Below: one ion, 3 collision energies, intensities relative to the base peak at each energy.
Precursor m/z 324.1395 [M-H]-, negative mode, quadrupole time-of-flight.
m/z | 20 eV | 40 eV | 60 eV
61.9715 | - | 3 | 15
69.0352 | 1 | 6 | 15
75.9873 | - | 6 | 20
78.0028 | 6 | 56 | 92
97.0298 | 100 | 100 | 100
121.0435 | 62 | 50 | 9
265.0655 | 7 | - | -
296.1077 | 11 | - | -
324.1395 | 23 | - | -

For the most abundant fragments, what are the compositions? 296.1077 C13H18N3O3S-; 121.0435 C3H9N2OS-; 97.0298 C5H5O2-; 78.0028 CH4NOS-; 75.9873 CH2NOS-; 69.0352 C4H5O-
Empirical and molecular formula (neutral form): C15H23N3O3S
Elucidated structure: CN(C)S(C)(=O)=NCc1ccc(NC(=O)C2(O)CCC2)cc1
